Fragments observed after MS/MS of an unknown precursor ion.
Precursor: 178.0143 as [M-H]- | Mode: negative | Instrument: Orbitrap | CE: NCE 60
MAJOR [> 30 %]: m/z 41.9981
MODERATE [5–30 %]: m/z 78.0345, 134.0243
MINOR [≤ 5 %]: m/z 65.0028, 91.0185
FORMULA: C8H5NO4
SMILES: O=C(O)c1cccc2[nH]c(=O)oc12
